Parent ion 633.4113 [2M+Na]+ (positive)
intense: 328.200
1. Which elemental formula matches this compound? C17H27N3O2
2. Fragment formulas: 328.200 C17H27N3NaO2+
3. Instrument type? Bruker timsTOF Pro 2
4. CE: 60 eV
5. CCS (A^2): 259.6
